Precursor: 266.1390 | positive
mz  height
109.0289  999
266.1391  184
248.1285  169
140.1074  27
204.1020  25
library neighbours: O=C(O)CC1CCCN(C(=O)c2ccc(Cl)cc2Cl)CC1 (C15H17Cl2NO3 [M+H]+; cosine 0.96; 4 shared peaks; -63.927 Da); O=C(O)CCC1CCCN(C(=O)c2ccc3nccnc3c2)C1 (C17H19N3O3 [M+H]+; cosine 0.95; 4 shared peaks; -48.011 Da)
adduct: [M+H]+
candidate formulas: C14H19NO4 (+1.2 ppm), C11H20FNO5 (-3.1 ppm), C8H20N5O3P (+5.1 ppm), C12H24FNS2 (-6.4 ppm), C7H16FN7O3 (+7.0 ppm); 12 CHNOPSFCl formulas within 10 ppm
formula: C14H19NO4
neutral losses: H2O (water) to 248.1285
groups: carboxylic acid; amide; piperidine; furan
smiles: Cc1ccoc1C(=O)N1CCCC(CCC(=O)O)C1
instrument: Bruker timsTOF Pro 2
collision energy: 20 eV
ccs: 156.9
